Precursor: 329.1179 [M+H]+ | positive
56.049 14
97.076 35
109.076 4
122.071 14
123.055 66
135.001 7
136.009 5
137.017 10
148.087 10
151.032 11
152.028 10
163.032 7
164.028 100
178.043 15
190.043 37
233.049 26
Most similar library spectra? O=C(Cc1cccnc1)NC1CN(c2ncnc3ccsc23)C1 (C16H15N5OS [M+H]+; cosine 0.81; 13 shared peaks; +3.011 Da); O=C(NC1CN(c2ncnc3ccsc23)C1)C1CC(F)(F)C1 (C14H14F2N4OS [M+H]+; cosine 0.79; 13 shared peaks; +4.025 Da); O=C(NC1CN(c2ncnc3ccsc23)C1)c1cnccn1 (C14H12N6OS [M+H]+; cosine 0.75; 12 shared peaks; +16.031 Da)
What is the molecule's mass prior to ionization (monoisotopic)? 328.1106
Which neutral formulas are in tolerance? C15H16N6OS (0.0 ppm), C14H17F5O3 (+2.6 ppm), C10H20N2O10 (-3.6 ppm); 33 CHNOPSFCl formulas within 5 ppm
Molecular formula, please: C15H16N6OS
Which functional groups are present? amide; thiophene; pyrazole; pyrimidine
Write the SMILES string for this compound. Cc1cc(C(=O)NC2CN(c3ncnc4ccsc34)C2)n(C)n1
Instrument: Orbitrap ID-X
Which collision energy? NCE 60
